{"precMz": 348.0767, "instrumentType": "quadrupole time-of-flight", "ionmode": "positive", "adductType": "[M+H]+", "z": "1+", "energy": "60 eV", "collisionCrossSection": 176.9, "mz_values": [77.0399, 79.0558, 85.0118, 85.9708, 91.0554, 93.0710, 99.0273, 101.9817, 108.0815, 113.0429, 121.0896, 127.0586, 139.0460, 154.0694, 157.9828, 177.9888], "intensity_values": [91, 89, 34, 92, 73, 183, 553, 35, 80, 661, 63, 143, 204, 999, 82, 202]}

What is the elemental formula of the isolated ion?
C12H16F2N5OS2+
Name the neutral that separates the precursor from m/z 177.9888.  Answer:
C8H14N2S
Molecular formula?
C12H15F2N5OS2
SMILES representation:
CC(C)(C)c1csc(CNC(=O)Nc2nnc(C(F)F)s2)n1
